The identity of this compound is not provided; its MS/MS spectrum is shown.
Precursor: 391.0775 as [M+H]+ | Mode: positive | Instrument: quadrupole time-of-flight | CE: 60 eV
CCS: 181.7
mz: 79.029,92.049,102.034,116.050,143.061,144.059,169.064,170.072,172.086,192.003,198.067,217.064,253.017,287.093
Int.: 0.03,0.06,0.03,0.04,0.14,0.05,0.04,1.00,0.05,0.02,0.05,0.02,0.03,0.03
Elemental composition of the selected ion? C18H14ClF2N4O2+. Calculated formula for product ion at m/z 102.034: C7H4N+. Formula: C18H13ClF2N4O2. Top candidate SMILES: O=C(Nc1ccc(Cl)c(OC(F)F)c1)c1cccc(Nc2ncccn2)c1.
